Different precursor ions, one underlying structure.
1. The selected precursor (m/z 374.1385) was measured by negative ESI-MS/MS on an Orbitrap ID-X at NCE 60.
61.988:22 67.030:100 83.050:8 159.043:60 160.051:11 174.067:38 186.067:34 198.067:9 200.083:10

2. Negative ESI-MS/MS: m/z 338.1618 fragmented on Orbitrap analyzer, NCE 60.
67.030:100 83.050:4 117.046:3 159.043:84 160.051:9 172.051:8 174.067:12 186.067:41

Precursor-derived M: 339.1691 from 374.1385 as [M+Cl]-, 339.1691 from 338.1618 as [M-H]-.
1. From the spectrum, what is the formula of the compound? C18H21N5O2
2. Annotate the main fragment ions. from the [M+Cl]- precursor, 200.083 C11H10N3O-; 186.067 C10H8N3O-; 174.067 C9H8N3O-; 160.051 C8H6N3O-; 67.030 C3H3N2-
3. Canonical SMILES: COc1cccc2c(NC3CC(Cn4ccnc4)CC3O)ncnc12
